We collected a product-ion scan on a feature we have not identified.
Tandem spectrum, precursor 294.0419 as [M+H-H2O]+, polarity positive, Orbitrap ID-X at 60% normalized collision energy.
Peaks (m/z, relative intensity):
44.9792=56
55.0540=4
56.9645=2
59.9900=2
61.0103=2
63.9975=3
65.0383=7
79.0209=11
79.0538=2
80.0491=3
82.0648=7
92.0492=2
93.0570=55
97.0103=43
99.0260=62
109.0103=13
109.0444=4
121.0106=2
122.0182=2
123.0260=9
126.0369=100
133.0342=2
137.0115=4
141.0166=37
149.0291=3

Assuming [M+H-H2O]+, what neutral mass results? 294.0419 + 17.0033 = 311.0452 Da.
formula_candidates=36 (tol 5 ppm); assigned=C14H14FNO2S2; error=+0.6 ppm; rdbe=8
Explaining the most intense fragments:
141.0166 C7H6FS+, loss of C7H7NOS
126.0369 C6H8NS+, loss of C8H5FOS
123.0260 C7H7S+, loss of C7H6FNOS
109.0103 C6H5S+, loss of C8H8FNOS
99.0260 C5H7S+, loss of C9H6FNOS
97.0103 C5H5S+, loss of C9H8FNOS
44.9792 CHS+, loss of C13H12FNOS
Hence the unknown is O=C(CSc1ccc(F)cc1)NCC(O)c1ccsc1, corresponding to C14H14FNO2S2.
